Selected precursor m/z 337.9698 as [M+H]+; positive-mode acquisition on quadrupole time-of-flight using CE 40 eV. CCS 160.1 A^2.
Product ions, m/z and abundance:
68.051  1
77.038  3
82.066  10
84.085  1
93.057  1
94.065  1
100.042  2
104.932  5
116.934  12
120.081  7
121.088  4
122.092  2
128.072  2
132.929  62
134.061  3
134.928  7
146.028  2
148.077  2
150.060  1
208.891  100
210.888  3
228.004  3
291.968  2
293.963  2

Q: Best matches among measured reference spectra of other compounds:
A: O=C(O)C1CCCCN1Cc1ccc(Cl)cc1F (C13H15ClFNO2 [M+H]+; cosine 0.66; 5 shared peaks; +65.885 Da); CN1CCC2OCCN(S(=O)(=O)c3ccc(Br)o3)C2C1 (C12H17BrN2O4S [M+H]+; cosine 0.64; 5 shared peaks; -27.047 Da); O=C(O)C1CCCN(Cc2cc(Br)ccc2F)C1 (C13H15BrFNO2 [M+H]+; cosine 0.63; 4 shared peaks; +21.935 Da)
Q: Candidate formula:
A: C10H12BrNO5S
Q: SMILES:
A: O=C(O)C1CCN(S(=O)(=O)c2ccc(Br)o2)CC1
